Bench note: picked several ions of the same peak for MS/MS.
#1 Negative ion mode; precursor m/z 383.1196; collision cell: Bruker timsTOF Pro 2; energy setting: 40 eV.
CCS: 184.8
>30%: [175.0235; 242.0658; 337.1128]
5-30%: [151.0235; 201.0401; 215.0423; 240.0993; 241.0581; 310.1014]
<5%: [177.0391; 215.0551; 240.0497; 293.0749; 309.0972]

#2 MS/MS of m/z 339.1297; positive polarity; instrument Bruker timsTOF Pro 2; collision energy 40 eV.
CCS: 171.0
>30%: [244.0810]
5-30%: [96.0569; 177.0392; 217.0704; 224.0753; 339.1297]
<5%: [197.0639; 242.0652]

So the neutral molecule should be 338.1214 from 383.1196 as [M+HCOO]-, 338.1224 from 339.1297 as [M+H]+.
Anyone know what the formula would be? C13H13F3N8. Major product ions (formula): from the [M+HCOO]- precursor, 337.1128 C13H12F3N8-, 310.1014 C12H11F3N7-, 242.0658 C9H7F3N5-, 240.0993 C11H10N7-, 201.0401 C7H4F3N4-. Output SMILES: Cc1cc(N2CCn3c(C)nnc3C2)n2nc(C(F)(F)F)nc2n1.
